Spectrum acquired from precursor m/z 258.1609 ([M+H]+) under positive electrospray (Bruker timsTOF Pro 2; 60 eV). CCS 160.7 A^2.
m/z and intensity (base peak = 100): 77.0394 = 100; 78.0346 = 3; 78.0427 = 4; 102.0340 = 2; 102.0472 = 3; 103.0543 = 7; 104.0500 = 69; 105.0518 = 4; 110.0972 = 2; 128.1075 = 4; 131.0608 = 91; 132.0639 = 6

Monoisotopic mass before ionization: 257.1528. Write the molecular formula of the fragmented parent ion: C15H20N3O+. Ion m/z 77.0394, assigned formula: C6H5+. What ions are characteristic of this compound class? 77.0394 = phenyl. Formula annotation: C15H19N3O. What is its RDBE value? 8. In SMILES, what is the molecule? c1ccc2c(CN3CCCC4COCC43)n[nH]c2c1.
